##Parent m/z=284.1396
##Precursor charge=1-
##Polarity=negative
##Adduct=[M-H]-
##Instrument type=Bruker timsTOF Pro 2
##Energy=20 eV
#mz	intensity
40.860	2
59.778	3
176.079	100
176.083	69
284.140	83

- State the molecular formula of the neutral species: C16H19N3O2
- Formula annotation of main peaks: 176.083 C9H10N3O-
- Best-matching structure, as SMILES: C1CCCC1c1cc(NC(=O)Cc2cccc(O)c2)n[nH]1
